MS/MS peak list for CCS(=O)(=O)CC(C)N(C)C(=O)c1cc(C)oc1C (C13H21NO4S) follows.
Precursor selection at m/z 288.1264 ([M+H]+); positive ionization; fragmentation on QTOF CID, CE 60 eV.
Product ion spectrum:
(81.034,27)
(95.050,9)
(123.045,100)
CCS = 160.5
